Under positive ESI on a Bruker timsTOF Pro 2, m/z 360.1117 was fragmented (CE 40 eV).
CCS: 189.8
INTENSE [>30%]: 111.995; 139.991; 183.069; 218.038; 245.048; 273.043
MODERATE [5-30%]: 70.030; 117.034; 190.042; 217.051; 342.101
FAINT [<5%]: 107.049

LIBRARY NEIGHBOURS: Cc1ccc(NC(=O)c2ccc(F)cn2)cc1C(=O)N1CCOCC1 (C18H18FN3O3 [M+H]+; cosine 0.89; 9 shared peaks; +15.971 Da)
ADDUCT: [M+H]+
NEUTRAL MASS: 359.1037
FORMULA: C18H18ClN3O3
SMILES: Cc1ccc(NC(=O)c2ccc(Cl)cn2)cc1C(=O)N1CCOCC1
